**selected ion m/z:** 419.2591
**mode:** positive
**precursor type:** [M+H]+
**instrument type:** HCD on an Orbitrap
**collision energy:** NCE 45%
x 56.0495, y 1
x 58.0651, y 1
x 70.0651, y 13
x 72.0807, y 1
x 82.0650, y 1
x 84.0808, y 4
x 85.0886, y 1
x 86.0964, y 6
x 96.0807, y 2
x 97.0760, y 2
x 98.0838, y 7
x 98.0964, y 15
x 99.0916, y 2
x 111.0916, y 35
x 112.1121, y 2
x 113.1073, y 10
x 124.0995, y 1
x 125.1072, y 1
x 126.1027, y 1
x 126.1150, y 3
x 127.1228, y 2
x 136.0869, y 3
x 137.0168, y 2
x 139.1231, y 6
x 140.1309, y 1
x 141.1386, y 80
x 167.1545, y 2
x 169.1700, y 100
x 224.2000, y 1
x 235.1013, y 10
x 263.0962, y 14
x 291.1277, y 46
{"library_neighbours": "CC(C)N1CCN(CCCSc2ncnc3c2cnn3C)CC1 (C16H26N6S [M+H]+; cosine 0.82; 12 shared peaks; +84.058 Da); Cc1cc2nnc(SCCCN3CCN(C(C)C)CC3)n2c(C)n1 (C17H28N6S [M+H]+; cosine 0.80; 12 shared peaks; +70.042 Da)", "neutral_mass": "418.2515", "formula": "C21H34N6OS", "groups": "tertiary amine, piperazine, thiophene", "smiles": "CC(C)N1CCN(CCCN2CCN(Cc3nc(-c4cccs4)no3)CC2)CC1"}
